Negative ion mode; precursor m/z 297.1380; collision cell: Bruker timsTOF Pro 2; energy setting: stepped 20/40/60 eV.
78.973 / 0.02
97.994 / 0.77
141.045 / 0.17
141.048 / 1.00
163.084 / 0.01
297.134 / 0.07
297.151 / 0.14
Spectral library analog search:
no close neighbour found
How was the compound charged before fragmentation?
[M-H]-
Formula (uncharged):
C13H22N4O2S
Inferred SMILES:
CC(C)c1cnc(NC(=O)NCC2CNCCCO2)s1
